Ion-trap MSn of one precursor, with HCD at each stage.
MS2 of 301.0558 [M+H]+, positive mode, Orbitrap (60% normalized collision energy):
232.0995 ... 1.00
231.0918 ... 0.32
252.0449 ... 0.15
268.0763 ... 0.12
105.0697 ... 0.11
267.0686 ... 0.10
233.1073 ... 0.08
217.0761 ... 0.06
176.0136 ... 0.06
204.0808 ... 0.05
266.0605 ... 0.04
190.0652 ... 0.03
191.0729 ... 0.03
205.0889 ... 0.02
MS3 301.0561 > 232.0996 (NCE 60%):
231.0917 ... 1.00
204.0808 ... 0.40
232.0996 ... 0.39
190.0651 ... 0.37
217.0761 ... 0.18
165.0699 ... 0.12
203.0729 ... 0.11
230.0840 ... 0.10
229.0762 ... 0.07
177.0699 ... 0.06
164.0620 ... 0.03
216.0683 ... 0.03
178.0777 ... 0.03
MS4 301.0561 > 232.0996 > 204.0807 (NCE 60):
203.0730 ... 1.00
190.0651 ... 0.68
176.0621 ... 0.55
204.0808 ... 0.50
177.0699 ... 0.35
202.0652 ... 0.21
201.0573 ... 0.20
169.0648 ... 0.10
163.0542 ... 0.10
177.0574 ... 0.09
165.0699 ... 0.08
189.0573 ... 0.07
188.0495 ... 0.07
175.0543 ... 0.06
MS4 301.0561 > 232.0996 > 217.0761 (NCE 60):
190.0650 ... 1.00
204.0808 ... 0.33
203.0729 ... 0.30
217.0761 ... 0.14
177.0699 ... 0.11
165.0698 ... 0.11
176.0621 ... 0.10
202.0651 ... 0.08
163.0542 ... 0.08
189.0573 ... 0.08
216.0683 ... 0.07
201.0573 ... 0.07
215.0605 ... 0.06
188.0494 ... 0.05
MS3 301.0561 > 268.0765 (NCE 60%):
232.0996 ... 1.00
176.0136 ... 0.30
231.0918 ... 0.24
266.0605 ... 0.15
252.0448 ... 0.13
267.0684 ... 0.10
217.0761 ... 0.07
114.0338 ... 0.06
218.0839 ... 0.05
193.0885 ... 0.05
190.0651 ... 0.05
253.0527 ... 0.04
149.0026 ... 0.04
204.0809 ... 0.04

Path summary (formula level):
C16H14ClN2S+ -(HS)-> C16H13ClN2+
Which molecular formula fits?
C16H13ClN2S
Assigned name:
7-chloro-5-(2-methylphenyl)-1,3-dihydro-2H-1,4-benzodiazepine-2-thione
Candidate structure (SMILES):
Cc1ccccc1C1=NCC(=S)Nc2ccc(Cl)cc21
